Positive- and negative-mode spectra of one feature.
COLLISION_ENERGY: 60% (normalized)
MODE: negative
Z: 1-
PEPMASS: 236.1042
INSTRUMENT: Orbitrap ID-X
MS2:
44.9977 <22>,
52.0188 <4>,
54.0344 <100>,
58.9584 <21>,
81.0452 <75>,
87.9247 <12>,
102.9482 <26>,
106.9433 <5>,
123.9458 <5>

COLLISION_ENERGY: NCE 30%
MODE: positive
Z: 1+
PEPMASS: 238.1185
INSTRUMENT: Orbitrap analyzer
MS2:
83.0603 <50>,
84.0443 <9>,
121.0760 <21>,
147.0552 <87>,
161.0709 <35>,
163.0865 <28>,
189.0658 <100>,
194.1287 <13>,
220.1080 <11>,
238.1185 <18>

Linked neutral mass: 237.1115 from 236.1042 as [M-H]-, 237.1112 from 238.1185 as [M+H]+
Identify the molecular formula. C11H15N3O3. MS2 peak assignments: from the [M-H]- precursor, 81.0452 C4H5N2-, 54.0344 C3H4N-, 52.0188 C3H2N-, 44.9977 CHO2-. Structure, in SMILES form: CN1C(=O)CCC(C(=O)O)C1c1ccnn1C.
